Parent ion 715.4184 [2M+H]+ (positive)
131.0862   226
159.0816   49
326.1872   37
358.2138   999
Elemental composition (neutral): C20H27N3O3. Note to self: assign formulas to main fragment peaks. 358.2138 C20H28N3O3+, 326.1872 C19H24N3O2+, 159.0816 C11H11O+, 131.0862 C10H11+. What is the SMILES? COCCN1C(=O)NC2CN(C(=O)C3(c4ccccc4C)CC3)CCC21. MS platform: Bruker timsTOF Pro 2. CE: stepped 20/40/60 eV. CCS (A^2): 266.4.
